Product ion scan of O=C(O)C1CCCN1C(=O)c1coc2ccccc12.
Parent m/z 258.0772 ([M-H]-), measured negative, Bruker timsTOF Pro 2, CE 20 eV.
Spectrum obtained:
strong (>30%): 214.0869 258.0771
medium (5-30%): 186.0918 230.0823 186.0562
CCS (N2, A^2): 160.2
